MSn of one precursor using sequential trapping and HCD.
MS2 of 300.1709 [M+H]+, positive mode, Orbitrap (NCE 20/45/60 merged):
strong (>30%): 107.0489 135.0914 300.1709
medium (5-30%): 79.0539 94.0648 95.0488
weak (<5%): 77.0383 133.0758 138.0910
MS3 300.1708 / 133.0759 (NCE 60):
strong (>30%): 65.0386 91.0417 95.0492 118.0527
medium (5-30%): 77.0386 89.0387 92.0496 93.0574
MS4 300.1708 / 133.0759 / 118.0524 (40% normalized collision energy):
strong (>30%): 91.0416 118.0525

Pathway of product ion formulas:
C17H22N3O2+, minus C9H13NO2 gives C8H9N2+, minus CH3 gives C7H6N2+
1. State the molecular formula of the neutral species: C17H21N3O2
2. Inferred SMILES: CN(Cc1cccc(O)c1)C(=O)C1CCc2cnn(C)c2C1
